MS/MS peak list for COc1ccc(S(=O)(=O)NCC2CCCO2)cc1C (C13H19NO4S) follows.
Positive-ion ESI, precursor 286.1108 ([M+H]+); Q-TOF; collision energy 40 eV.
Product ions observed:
1) 67.055 -- 10.8 C5H7+
2) 77.039 -- 11.6 C6H5+
3) 84.081 -- 100.0 C5H10N+
4) 91.055 -- 33.5 C7H7+
5) 106.042 -- 5.5 C7H6O+
6) 121.065 -- 13.7 C8H9O+
7) 137.061 -- 5.6
8) 185.027 -- 2.3 C8H9O3S+
CCS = 168.5
